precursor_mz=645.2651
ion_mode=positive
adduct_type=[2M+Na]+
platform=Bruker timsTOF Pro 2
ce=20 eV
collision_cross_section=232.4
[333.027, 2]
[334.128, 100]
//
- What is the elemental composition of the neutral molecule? C16H17N5O2
- Major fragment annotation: 334.128 C16H17N5NaO2+
